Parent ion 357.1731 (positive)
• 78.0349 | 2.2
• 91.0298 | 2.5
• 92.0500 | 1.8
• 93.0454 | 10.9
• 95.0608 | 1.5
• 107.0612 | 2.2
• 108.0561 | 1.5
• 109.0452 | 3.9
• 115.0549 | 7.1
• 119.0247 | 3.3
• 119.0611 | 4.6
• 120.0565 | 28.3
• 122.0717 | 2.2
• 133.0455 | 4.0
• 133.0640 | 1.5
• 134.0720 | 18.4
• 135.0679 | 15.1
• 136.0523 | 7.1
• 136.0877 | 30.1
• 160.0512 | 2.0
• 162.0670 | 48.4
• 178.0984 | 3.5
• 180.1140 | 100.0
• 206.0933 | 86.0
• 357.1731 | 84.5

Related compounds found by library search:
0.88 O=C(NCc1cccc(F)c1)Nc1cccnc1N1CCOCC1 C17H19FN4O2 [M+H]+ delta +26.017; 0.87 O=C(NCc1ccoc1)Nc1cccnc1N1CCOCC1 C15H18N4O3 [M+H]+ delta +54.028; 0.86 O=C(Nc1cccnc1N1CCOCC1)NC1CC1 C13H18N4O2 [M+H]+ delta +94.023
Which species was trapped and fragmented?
[M+H]+
Neutral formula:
C19H21FN4O2
Which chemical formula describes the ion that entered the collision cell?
C19H22FN4O2+
What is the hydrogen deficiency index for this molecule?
11
Predicted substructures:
urea; benzene ring; pyridine; morpholine; aryl fluoride
Annotated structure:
c1(C2CC2NC(=O)Nc2cccnc2N2CCOCC2)cccc(F)c1
MS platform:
Bruker timsTOF Pro 2
Which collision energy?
20/40/60 eV combined
Collision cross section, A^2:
179.1
